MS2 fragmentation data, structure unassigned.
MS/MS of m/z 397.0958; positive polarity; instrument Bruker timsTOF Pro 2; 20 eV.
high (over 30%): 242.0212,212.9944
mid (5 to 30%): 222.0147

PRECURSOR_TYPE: [M+H]+. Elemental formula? C17H15F3N4O2S. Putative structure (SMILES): Cn1cc(S(=O)(=O)N2CC=C(c3ccc(C#N)cc3)CC2)c(C(F)(F)F)n1.
